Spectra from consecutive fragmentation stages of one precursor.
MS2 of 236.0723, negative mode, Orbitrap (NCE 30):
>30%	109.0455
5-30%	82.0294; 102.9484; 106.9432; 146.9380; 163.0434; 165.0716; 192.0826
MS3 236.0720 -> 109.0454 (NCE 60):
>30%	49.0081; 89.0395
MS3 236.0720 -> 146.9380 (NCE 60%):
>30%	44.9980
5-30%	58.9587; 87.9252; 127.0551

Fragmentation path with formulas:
C12H11FNO3- -(C5H5NO3)-> C7H6F-
Which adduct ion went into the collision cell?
[M-H]-
Candidate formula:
C12H12FNO3
SMILES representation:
Cc1cc(F)cc(C(=O)NC2(C(=O)O)CC2)c1
